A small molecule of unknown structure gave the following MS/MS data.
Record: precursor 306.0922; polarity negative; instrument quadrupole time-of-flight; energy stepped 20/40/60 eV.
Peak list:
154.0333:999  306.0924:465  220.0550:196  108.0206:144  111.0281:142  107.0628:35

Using [M-H]-, the arithmetic 306.0922 + 1.0073 gives 307.0995 Da for M.
Taking C14H17N3O3S from the 46 candidates at 10 ppm (+1.3 ppm error, RDBE 8).
Diagnostic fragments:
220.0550 C10H10N3OS-, loss of C4H6O2
154.0333 C7H8NOS-, loss of C7H8N2O2
111.0281 C6H7S-, loss of C8H9N3O3
108.0206 C4H2N3O-, loss of C10H14O2S
107.0628 C6H7N2-, loss of C8H9NO3S
Substructures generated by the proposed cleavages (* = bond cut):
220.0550 *n1ccc(NC(=O)c2cc(C)c(C)s2)n1
154.0333 *NC(=O)c1cc(C)c(C)s1
111.0281 *c1cc(C)c(C)s1
108.0206 *C(=O)Nc1ccn(*)n1
Pretty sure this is 2-[3-(4,5-dimethylthiophene-2-amido)-1H-pyrazol-1-yl]-2-methylpropanoic acid, C14H17N3O3S, SMILES Cc1cc(C(=O)Nc2ccn(C(C)(C)C(=O)O)n2)sc1C.
